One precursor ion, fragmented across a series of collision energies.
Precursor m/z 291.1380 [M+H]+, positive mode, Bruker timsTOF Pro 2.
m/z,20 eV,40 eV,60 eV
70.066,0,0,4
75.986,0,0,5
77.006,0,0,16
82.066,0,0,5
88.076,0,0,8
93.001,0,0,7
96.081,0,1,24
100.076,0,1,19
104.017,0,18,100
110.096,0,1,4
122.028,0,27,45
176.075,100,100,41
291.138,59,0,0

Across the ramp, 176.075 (C7H14NO2S+) is the base peak at the low end and 104.017 (C3H6NOS+) at the high end.
Which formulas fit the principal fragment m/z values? 176.075 C7H14NO2S+, 122.028 C3H8NO2S+, 104.017 C3H6NOS+, 100.076 C5H10NO+, 96.081 C6H10N+, 77.006 C2H5OS+. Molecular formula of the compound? C12H22N2O4S. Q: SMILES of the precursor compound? C1CN(CC(=O)N2CCOCC2)C(C)CCS1(=O)=O. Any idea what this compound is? 5-methyl-4-[2-(morpholin-4-yl)-2-oxoethyl]-1lambda6,4-thiazepane-1,1-dione.
